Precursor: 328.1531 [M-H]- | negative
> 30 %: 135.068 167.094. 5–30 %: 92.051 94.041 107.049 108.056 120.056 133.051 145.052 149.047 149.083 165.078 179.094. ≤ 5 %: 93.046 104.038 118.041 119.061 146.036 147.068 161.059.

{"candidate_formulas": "C15H19N7O2 (+1.1 ppm), C20H21F2NO (+3.8 ppm), C8H24FN9S2 (+7.2 ppm), C11H25ClFN5O3 (-8.0 ppm); 38 CHNOPSFCl formulas within 10 ppm", "formula": "C15H19N7O2", "fragments": "167.094 C7H11N4O-; 135.068 C6H7N4-; 108.056 C5H6N3-", "groups": "methoxy; tertiary amine; pyrrolidine; pyrazole", "smiles": "COC1CN(Cc2cc(-c3cnn(C)c3)no2)CC1c1c[nH]nn1", "instrument": "Bruker timsTOF Pro 2", "collision_energy": "40 eV", "ccs": "176.6"}
